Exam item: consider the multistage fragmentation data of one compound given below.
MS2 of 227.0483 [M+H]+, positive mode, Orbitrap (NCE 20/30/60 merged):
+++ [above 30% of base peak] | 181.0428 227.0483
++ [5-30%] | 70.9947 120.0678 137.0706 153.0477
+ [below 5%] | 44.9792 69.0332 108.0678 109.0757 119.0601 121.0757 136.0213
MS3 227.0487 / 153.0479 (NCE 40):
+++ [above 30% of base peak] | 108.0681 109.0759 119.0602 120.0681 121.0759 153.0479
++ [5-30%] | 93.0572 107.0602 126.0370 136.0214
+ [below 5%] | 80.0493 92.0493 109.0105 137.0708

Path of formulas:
C9H11N2O3S+, minus C2H2O3 gives C7H9N2S+
Question: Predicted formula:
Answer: C9H10N2O3S
Question: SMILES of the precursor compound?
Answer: O=C(O)Cc1csc(N2CCCC2=O)n1
